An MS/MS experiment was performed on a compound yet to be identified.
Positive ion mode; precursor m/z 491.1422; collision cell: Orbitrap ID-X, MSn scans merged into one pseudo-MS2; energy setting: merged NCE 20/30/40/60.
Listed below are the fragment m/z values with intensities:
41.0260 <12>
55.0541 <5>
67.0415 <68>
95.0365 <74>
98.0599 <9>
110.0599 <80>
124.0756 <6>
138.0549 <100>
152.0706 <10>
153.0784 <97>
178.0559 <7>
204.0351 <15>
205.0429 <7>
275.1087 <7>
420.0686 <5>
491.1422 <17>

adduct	[M+H]+
neutral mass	490.1345
precursor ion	C22H27N4O5S2+
fragments	153.0784 C8H11NO2+, 138.0549 C7H8NO2+, 110.0599 C6H8NO+
formula	C22H26N4O5S2
rdbe	12
class	Benzenoids > Benzene and substituted derivatives > Sulfanilides
groups	amide; methoxy; aniline nitrogen; sulfonamide; benzene ring; pyrrolidine; thiazole
smiles	COc1ccc(NS(=O)(=O)c2cc(-c3nc(C)c(C(=O)N4CCCC4)s3)n(C)c2)c(OC)c1
